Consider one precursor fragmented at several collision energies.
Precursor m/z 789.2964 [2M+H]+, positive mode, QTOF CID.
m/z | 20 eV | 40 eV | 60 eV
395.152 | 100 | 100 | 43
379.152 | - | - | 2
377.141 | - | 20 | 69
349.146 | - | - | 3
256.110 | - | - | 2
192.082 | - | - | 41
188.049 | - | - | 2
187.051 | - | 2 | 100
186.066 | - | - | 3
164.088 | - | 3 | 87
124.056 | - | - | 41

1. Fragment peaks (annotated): 192.082 C11H11FNO+, 164.088 C10H11FN+, 124.056 C7H7FN+
2. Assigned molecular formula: C21H19FN4O3
3. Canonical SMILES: c1(-c2cccc(C(=O)NC3CCCN(c4ccccc4F)C3=O)c2)nnc(C)o1
